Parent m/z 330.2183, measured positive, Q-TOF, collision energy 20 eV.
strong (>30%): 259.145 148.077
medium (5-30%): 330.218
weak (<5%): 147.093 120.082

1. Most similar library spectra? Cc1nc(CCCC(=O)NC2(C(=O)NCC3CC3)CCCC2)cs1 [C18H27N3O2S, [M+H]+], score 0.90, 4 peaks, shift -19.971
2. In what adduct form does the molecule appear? [M+H]+
3. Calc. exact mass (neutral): 329.2103
4. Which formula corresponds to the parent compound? C19H27N3O2
5. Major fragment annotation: 259.145 C15H19N2O2+, 148.077 C9H10NO+
6. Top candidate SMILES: O=C(CCCc1ccccn1)NC1(C(=O)NCC2CC2)CCCC1
